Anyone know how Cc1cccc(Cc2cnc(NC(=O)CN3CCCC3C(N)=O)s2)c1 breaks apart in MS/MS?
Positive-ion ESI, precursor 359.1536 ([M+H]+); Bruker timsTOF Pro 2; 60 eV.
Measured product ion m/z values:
**>30%** 70.0660 105.0706 110.0610
**5-30%** 82.0656 127.0873 205.0804 217.0808 231.0595
Collision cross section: 190.0
